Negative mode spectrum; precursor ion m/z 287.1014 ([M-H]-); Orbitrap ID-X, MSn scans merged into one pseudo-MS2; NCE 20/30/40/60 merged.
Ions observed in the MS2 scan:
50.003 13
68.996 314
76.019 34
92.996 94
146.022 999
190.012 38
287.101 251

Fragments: 146.022 C6H3F3N-; 76.019 C5H2N-; 68.996 CF3-
Formula: C13H15F3N2O2
Smiles: n1cc(C(=O)NCC2CCCOC2)ccc1C(F)(F)F
